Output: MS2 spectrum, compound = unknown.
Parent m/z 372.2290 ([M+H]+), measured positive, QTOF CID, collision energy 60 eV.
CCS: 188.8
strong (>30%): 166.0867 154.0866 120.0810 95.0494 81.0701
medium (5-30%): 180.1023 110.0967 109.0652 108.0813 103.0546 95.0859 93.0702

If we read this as [M+H]+, the neutral should be 372.2290 - 1.0073 = 371.2217 Da.
Of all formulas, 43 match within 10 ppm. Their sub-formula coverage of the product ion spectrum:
C18H30FN3O4 -0.8 ppm, 100%
C19H34NO4P -2.2 ppm, 100%
C21H29N3O3 +2.2 ppm, 100%
Rather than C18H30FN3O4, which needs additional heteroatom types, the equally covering C21H29N3O3 is selected (+2.2 ppm, RDBE 9).
What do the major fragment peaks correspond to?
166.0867 C9H12NO2+, loss of C12H18N2O
154.0866 C8H12NO2+, loss of C13H18N2O
120.0810 C8H10N+, loss of C13H20N2O3
110.0967 C7H12N+, loss of C14H18N2O3
95.0859 C7H11+, loss of C14H19N3O3
95.0494 C6H7O+, loss of C15H23N3O2
81.0701 C6H9+, loss of C15H21N3O3
Bond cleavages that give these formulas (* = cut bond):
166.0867 *CN1C(=O)C2CCCCC2C1=O
154.0866 *N1C(=O)C2CCCCC2C1=O
81.0701 *C1CCCCC1*
Here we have N-[2-(dimethylamino)-2-phenylethyl]-3-(1,3-dioxo-octahydro-1H-isoindol-2-yl)propanamide, C21H29N3O3, whose SMILES is C(NC(=O)CCN1C(=O)C2CCCCC2C1=O)C(c1ccccc1)N(C)C.
